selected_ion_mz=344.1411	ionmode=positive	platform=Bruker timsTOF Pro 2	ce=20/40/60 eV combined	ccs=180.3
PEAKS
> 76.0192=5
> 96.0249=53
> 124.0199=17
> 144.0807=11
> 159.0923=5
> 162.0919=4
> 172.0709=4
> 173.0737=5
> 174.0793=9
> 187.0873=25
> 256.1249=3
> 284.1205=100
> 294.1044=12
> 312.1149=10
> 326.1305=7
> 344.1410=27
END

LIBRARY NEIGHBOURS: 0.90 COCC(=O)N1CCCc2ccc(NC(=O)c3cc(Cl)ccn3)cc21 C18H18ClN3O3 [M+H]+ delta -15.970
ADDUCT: [M+H]+
FORMULA: C18H18FN3O3
FRAGMENTS: 326.1305 C18H17FN3O2+; 312.1149 C17H15FN3O2+; 294.1044 C17H13FN3O+; 284.1205 C16H15FN3O+; 256.1249 C15H15FN3+; 144.0807 C10H10N+; 124.0199 C6H3FNO+; 96.0249 C5H3FN+
RDBE: 11
NAME: 5-fluoro-N-[1-(2-methoxyacetyl)-1,2,3,4-tetrahydroquinolin-7-yl]pyridine-2-carboxamide
SMILES: COCC(=O)N1CCCc2ccc(NC(=O)c3ccc(F)cn3)cc21
